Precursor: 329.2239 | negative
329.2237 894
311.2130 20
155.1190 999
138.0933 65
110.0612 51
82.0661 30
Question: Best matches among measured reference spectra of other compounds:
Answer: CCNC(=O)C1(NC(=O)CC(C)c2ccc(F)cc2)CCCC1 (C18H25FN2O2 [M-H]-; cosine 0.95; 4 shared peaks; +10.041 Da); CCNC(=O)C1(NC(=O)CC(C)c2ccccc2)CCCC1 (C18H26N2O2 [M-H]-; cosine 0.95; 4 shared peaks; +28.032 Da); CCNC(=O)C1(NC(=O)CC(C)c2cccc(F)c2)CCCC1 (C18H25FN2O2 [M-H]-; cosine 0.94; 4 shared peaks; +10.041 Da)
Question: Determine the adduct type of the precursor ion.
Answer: [M-H]-
Question: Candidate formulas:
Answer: C20H30N2O2 (+1.4 ppm), C17H31FN2O3 (-2.1 ppm), C10H28F2N8O2 (+2.6 ppm), C13H27FN8O (+6.0 ppm); 13 CHNOPSFCl formulas within 10 ppm
Question: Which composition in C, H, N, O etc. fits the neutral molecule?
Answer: C20H30N2O2
Question: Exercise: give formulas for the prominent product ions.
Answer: 155.1190 C8H15N2O-, 138.0933 C8H12NO-, 110.0612 C6H8NO-
Question: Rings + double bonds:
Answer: 7
Question: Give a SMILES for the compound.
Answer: CCNC(=O)C1(NC(=O)CC(C)c2ccc(CC)cc2)CCCC1
Question: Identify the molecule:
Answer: N-ethyl-1-[3-(4-ethylphenyl)butanamido]cyclopentane-1-carboxamide
Question: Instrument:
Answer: Bruker timsTOF Pro 2
Question: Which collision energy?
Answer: 20/40/60 eV combined
Question: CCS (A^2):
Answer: 190.0
